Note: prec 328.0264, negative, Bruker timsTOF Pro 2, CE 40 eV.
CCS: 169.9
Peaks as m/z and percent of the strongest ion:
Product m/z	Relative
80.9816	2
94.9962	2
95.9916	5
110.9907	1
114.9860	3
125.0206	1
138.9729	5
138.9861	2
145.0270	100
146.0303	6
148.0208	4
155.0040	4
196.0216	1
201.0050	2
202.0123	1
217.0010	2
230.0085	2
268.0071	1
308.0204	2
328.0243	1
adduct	[M-H]-
candidate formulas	C14H10F3NO3S (+1.0 ppm), C11H9ClFN5O4 (+2.9 ppm), C16H9ClFN3O2 (-9.3 ppm); 90 CHNOPSFCl formulas within 10 ppm
formula	C14H10F3NO3S
smiles	COC(=O)c1csc(NC(=O)c2ccccc2C(F)(F)F)c1
name	methyl 5-[2-(trifluoromethyl)benzamido]thiophene-3-carboxylate
